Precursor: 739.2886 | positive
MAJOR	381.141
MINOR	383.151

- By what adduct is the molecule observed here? [2M+Na]+
- Deduce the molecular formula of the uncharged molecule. C17H21F3N2O3
- Which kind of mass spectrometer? Bruker timsTOF Pro 2
- Energy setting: 20 eV
- Collision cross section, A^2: 247.3
